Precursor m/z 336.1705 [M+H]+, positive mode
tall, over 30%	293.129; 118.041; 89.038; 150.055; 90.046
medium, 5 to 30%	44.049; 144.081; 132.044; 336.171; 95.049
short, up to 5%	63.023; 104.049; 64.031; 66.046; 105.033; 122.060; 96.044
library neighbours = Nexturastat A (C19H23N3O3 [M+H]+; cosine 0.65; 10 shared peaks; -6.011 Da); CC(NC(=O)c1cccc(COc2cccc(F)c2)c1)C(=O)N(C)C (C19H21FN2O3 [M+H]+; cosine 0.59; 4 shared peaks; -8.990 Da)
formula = C20H21N3O2
fragments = 293.129 C18H17N2O2+, 118.041 C8H6O+, 89.038 C7H5+
name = Tubastatin A
smiles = CN1CCc2c(c3ccccc3n2Cc2ccc(C(=O)NO)cc2)C1
instrument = Orbitrap ID-X, MSn scans merged into one pseudo-MS2
collision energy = stepped or merged NCE 15/20/40/60
